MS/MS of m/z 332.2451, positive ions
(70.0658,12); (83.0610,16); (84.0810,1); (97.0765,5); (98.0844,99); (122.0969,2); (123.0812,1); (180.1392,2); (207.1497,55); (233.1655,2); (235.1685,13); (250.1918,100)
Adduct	[M+H]+
Formula	C18H29N5O
Fragments	250.1918 C14H24N3O+; 235.1685 C13H21N3O+; 207.1497 C12H19N2O+; 98.0844 C5H10N2+; 83.0610 C4H7N2+
Smiles	CN1CCN(CCCC2(C#N)CCOCC2)CC1c1nccn1C
Instrument	Bruker timsTOF Pro 2
Collision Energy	40 eV
Ccs	179.9
